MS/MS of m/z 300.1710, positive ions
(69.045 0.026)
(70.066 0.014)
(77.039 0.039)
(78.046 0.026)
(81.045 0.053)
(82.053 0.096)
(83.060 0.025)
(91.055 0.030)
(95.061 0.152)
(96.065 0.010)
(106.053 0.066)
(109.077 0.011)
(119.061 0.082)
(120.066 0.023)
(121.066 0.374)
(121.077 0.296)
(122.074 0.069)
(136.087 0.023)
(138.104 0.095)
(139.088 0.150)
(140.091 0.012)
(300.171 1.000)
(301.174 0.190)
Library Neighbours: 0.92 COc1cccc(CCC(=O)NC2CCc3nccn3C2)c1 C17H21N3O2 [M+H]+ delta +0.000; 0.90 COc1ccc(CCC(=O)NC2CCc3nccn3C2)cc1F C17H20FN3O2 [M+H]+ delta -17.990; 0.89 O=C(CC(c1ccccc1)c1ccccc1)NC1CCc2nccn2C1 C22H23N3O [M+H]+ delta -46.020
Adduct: [M+H]+
Candidate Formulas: C17H21N3O2 (+1.2 ppm), C14H22FN3O3 (-2.7 ppm), C9H26ClN7S (-7.3 ppm), C13H27ClFNO3 (-8.8 ppm); 22 CHNOPSFCl formulas within 10 ppm
Formula: C17H21N3O2
Precursor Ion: C17H22N3O2+
Smiles: COc1ccc(CCC(=O)NC2CCc3nccn3C2)cc1
Name: N-{5H,6H,7H,8H-imidazo[1,2-a]pyridin-6-yl}-3-(4-methoxyphenyl)propanamide
Instrument: Bruker timsTOF Pro 2
Collision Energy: 20/40/60 eV combined
Ccs: 164.3
